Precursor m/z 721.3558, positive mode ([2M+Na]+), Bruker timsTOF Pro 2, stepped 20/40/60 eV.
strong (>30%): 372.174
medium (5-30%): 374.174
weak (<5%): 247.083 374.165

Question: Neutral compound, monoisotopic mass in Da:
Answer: 349.1824
Question: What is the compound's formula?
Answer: C18H27N3O2S
